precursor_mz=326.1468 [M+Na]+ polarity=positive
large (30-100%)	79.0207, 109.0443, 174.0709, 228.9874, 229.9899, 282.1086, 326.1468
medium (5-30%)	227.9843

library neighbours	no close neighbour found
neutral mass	303.1583
formula	C16H21N3O3
instrument	Orbitrap ID-X
collision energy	NCE 30%
